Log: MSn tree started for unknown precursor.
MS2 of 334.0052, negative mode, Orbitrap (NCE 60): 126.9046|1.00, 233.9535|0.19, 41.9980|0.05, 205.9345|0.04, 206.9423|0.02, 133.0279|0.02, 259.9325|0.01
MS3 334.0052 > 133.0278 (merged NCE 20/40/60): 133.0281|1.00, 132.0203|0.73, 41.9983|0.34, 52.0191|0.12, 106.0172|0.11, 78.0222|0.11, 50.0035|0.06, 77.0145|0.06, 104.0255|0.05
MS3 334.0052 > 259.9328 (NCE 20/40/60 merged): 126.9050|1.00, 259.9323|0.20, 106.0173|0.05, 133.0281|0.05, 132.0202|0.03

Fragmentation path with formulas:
C10H13IN3O2- -(C4H10IO)-> C6H3N3O-
C10H13IN3O2- -(C4H10O)-> C6H3IN3O-
So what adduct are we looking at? [M-H]-. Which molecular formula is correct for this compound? C10H14IN3O2. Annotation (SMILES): CC(C)(C)OC(=O)N1Cc2[nH]nc(I)c2C1.
